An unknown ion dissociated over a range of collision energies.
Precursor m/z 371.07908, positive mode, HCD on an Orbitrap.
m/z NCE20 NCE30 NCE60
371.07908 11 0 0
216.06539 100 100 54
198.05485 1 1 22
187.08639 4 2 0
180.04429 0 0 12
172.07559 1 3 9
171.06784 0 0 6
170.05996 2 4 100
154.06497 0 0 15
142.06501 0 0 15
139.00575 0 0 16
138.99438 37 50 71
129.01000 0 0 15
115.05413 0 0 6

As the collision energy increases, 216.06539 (C12H10NO3+) gives way to 170.05996 (C11H8NO+) as the dominant ion.
adduct	[M+H]+
formula	C19H15ClN2O4
class	Benzoic acids and derivatives
smiles	O=C(NC(Cc1cc(=O)[nH]c2ccccc12)C(=O)O)c1ccc(Cl)cc1
name	rebamipide
